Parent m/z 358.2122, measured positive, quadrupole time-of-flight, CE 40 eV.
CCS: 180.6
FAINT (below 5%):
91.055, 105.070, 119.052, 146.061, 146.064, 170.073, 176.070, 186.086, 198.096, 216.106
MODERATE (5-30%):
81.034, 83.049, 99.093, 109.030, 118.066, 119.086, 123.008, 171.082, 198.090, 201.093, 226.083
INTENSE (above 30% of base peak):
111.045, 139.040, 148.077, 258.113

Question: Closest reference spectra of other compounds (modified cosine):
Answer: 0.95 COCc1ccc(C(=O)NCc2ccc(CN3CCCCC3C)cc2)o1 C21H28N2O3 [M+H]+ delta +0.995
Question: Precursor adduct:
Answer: [M+H]+
Question: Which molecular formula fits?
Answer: C20H27N3O3
Question: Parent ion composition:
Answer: C20H28N3O3+
Question: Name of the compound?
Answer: 5-(methoxymethyl)-N-({4-[(4-methylpiperazin-1-yl)methyl]phenyl}methyl)furan-2-carboxamide
Question: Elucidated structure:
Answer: COCc1ccc(C(=O)NCc2ccc(CN3CCN(C)CC3)cc2)o1
